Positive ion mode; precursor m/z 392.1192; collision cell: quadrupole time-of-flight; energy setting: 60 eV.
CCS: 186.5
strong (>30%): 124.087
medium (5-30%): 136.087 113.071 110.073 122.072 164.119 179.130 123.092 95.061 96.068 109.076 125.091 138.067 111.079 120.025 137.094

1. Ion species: [M+H]+
2. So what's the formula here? C17H18FN5O3S
3. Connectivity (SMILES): Cc1cc(N2CCCC(NS(=O)(=O)c3cccc(F)c3C#N)C2=O)n(C)n1
